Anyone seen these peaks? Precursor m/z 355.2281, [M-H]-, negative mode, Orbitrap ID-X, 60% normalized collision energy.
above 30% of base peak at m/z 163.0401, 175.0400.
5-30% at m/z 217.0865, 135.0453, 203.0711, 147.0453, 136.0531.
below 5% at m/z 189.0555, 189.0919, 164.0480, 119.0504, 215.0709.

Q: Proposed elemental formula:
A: C23H32O3
Q: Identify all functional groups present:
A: aldehyde; phenol; benzene ring; prenyl
Q: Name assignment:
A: Ilicicolin B
Q: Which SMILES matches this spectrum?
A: CC(C)=CCCC(C)=CCCC(C)=CCc1c(O)cc(C)c(C=O)c1O
Q: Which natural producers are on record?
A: Neonectria coccinea, Nectria selenosporii and others
